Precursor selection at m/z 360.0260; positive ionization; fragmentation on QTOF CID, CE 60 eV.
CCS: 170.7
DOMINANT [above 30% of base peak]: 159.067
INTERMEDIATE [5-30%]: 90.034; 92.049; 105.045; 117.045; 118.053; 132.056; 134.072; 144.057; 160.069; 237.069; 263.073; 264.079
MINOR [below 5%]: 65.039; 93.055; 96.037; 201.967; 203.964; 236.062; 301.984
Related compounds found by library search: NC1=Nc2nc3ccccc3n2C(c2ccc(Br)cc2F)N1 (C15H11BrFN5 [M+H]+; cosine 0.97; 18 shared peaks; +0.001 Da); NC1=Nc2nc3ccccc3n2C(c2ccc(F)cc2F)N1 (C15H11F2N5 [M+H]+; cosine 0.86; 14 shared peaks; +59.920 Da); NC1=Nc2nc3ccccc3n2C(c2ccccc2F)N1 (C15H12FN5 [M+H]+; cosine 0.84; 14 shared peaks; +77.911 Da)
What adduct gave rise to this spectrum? [M+H]+
Mass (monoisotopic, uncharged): 359.0182
Provide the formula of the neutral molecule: C15H11BrFN5
What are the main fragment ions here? 264.079 C15H9FN4+; 263.073 C15H8FN4+; 237.069 C14H8FN3+; 236.062 C14H7FN3+; 159.067 C8H7N4+; 144.057 C8H6N3+; 117.045 C7H5N2+; 96.037 C6H5F+
Single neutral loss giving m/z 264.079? BrH3N
In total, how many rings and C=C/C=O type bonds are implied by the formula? 12
Assigned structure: N1=C(N)NC(c2ccc(F)c(Br)c2)n2c1nc1ccccc12
